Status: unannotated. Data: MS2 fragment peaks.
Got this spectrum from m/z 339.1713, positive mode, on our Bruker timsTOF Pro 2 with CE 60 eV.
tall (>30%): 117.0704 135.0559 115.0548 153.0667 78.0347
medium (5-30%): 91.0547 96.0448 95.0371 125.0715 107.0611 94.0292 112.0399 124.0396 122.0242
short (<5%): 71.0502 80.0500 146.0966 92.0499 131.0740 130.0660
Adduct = [M+H]+
Neutral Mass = 338.1630
Precursor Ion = C20H23N2O3+
Fragments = 153.0667 C7H9N2O2+, 135.0559 C7H7N2O+, 117.0704 C9H9+, 115.0548 C9H7+, 96.0448 C5H6NO+, 95.0371 C5H5NO+, 91.0547 C7H7+, 78.0347 C5H4N+
Diagnostic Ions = 91.0547 = benzyl/tropylium
Formula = C20H22N2O3
Rdbe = 11
Groups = amide, benzene ring, pyridine
Smiles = CN(C(=O)c1ccnc(OC2CCOC2)c1)C1Cc2ccccc2C1
